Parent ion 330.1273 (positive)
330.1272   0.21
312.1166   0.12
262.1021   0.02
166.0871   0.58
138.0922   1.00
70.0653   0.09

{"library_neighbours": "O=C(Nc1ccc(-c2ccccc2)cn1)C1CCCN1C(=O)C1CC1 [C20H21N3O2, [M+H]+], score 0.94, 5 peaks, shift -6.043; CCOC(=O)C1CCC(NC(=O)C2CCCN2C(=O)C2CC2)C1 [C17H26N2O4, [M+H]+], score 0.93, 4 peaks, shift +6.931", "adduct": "[M+H]+", "formula": "C17H19N3O2S", "precursor_ion": "C17H20N3O2S+", "fragments": "312.1166 C17H18N3OS+; 166.0871 C9H12NO2+; 138.0922 C8H12NO+", "diagnostic_ions": "70.0653 = pyrrolinium (proline/pyrrolidine immonium)", "smiles": "c1(CNC(=O)C2CCCN2C(=O)C2CC2)nc2ccccc2s1", "instrument": "Bruker timsTOF Pro 2", "collision_energy": "20 eV", "ccs": "172.0"}
